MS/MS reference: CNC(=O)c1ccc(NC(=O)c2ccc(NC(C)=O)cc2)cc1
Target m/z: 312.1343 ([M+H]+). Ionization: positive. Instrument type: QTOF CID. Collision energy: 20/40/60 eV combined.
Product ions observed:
(281.0929 94)(C16H13N2O3+) (270.1235 6)(C15H16N3O2+) (162.0559 34)(C9H8NO2+) (121.0295 11)
(120.0454 100)(C7H6NO+) (92.0511 23)(C6H6N+)
Collision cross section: 251.0
